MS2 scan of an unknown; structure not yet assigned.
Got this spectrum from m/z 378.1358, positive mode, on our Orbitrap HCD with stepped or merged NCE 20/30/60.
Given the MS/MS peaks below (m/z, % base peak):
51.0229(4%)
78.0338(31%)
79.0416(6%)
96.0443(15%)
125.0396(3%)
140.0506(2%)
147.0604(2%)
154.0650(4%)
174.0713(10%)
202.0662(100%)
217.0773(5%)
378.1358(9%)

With [M+H]+ as the ion type, we get M = 378.1358 - 1.0073 = 377.1285.
Mass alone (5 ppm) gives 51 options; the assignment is C20H16FN5O2, error -0.7 ppm, RDBE 15.
Assigned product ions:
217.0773 C12H10FN2O+, loss of C8H7N3O
202.0662 C12H9FNO+, loss of C8H8N4O
174.0713 C11H9FN+, loss of C9H8N4O2
154.0650 C11H8N+, loss of C9H9FN4O2
125.0396 C7H6FO+, loss of C13H11N5O
96.0443 C5H6NO+, loss of C15H11FN4O
78.0338 C5H4N+, loss of C15H13FN4O2
Substructures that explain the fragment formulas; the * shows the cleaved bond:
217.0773 *NCc1ccc(Oc2cccnc2)c(F)c1
202.0662 *Cc1ccc(Oc2cccnc2)c(F)c1
125.0396 *Cc1ccc(O*)c(F)c1
96.0443 *Oc1cccnc1
The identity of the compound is O=C(Cn1nnc2ccccc21)NCc1ccc(Oc2cccnc2)c(F)c1, formula C20H16FN5O2.
